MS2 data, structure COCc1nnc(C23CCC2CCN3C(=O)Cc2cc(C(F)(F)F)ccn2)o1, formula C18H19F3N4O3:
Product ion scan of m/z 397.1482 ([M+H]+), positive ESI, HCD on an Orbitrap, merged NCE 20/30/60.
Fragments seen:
BEGIN PEAKS
82.0649 ... 17.2%
96.0805 ... 77.5% "C6H10N+"
121.0759 ... 29.7% "C7H9N2+"
178.0477 ... 89.8%
188.0319 ... 51.9% "C8H5F3NO+"
210.1238 ... 100.0% "C10H16N3O2+"
293.0902 ... 17.4%
397.1492 ... 11.6% "C18H20F3N4O3+"
END PEAKS
